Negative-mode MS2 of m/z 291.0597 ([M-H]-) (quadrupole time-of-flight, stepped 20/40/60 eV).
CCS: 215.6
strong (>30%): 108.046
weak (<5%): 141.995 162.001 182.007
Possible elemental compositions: C17H12N2OS (-0.2 ppm), C11H11F3N2O4 (-0.4 ppm), C9H8F4N6O (-8.9 ppm); 56 CHNOPSFCl formulas within 10 ppm. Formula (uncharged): C11H11F3N2O4. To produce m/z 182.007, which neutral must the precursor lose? C6H7NO. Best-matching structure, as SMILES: O=C(O)CC(NC(=O)c1cc(C2CC2)on1)C(F)(F)F.
